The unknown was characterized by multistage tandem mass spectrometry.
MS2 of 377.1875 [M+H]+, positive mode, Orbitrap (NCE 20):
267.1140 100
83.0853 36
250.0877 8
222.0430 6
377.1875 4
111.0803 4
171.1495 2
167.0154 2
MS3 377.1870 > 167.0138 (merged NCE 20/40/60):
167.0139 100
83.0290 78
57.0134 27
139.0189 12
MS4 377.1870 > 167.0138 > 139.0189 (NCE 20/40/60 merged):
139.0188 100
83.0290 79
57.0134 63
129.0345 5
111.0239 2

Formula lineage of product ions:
C20H26FN2O4+ -(C12H22N2O)-> C8H4FO3+ -(CO)-> C7H4FO2+
FORMULA: C20H25FN2O4
SMILES: O=C(O)c1ccc(C(=O)N2CCC(NC(=O)C3CCCCC3)CC2)c(F)c1
